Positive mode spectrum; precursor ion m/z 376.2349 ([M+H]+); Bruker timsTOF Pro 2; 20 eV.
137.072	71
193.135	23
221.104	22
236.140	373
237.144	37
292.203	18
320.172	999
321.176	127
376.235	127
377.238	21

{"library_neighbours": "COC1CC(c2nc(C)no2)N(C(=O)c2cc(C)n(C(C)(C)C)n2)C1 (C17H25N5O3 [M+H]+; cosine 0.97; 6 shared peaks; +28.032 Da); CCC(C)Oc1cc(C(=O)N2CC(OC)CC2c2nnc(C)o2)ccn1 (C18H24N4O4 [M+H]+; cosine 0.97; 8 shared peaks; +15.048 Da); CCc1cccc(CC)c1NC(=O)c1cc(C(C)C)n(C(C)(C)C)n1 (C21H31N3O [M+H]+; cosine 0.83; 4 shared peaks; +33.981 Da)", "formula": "C19H29N5O3", "precursor_ion": "C19H30N5O3+", "rdbe": "8", "smiles": "COC1CC(c2nnc(C)o2)N(C(=O)c2cc(C(C)C)n(C(C)(C)C)n2)C1"}
